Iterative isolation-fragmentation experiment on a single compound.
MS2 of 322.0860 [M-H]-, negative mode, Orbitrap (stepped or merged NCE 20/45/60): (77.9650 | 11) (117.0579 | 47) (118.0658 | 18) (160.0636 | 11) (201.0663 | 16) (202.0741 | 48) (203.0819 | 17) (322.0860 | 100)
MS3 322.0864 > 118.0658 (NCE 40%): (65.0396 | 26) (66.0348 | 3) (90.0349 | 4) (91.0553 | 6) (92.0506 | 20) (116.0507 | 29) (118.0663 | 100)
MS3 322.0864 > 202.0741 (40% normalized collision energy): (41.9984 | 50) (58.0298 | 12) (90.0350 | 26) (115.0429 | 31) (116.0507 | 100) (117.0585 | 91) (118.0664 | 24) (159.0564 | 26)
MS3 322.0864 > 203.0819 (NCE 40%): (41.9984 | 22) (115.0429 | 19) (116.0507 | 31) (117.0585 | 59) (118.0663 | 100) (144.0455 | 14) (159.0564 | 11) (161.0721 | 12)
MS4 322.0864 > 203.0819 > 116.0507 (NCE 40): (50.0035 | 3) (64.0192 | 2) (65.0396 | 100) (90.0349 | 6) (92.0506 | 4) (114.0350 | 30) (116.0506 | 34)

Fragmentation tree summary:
C14H16N3O4S- -(C6H8N2O4S)-> C8H8N-
C14H16N3O4S- -(C3H6NO2S)-> C11H10N2O2-
C14H16N3O4S- -(C3H5NO2S)-> C11H11N2O2- -(C3H5NO2)-> C8H6N-
Which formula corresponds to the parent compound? C14H17N3O4S. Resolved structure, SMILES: c1(NS(=O)(=O)N2CCC2)ccc(C2CC(=O)NC(=O)C2)cc1.
